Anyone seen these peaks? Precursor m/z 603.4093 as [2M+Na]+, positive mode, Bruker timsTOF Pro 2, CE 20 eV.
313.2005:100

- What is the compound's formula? C16H26N4O
